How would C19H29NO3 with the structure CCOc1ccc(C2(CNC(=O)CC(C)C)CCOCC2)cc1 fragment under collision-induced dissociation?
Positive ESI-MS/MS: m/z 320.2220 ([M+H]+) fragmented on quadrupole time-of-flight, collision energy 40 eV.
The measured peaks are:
201.129 24 C14H17O+
175.112 14 C12H15O+
173.097 77 C12H13O+
161.097 14 C11H13O+
158.074 10 C11H10O+
147.081 39 C10H11O+
145.066 100 C10H9O+
144.058 15 C10H8O+
135.081 35 C9H11O+
132.058 12 C9H8O+
131.050 12 C9H7O+
127.056 18 C10H7+
117.071 15 C9H9+
114.092 9 C6H12NO+
107.050 75 C7H7O+
102.092 28 C5H12NO+
97.066 26 C6H9O+
96.082 10 C6H10N+
Collision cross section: 182.9
